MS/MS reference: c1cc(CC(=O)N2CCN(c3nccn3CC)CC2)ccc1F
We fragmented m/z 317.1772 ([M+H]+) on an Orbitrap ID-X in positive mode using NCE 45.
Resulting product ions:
M/Z | Abund
:--- | :---
181.1446 | 100
109.0443 | 12
112.0865 | 7
138.1022 | 6
317.1780 | 4
70.0647 | 3
179.1290 | 3
299.1678 | 2
